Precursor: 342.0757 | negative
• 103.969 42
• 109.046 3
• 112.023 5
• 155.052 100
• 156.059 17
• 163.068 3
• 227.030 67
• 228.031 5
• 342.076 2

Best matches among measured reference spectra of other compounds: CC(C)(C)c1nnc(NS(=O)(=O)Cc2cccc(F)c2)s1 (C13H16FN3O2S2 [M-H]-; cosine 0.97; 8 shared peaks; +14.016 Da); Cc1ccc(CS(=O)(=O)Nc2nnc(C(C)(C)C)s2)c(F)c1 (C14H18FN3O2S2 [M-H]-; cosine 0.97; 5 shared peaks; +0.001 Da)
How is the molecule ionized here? [M-H]-
Molecular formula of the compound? C14H18FN3O2S2
Assign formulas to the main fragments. 112.023 C5H6NS-
Which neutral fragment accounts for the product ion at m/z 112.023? C9H11FN2O2S
SMILES: Cc1ccc(CS(=O)(=O)Nc2nnc(C(C)(C)C)s2)cc1F
Instrument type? Bruker timsTOF Pro 2
CE: 40 eV
CCS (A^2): 177.1
